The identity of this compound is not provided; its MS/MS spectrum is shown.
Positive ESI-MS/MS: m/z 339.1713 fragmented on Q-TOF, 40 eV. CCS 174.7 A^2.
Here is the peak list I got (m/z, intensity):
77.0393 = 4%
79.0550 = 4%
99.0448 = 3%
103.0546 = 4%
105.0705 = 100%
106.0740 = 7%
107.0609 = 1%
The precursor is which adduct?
[M+H]+
Formula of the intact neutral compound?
C20H22N2O3
What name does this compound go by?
(1s,3s)-3-{[(2-methylphenyl)methyl][(pyridin-2-yl)methyl]carbamoyl}cyclobutane-1-carboxylic acid
Structure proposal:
Cc1ccccc1CN(Cc1ccccn1)C(=O)C1CC(C(=O)O)C1
